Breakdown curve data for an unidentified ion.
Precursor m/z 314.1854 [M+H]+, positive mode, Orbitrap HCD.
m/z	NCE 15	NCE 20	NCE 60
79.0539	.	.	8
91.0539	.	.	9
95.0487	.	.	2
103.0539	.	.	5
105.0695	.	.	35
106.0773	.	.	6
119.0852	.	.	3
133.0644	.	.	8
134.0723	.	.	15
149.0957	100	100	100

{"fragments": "149.0957 C10H13O+, 105.0695 C8H9+", "formula": "C18H23N3O2", "smiles": "COc1c(C)cc(CN(C)C(=O)c2n[nH]c3c2CCC3)cc1C"}
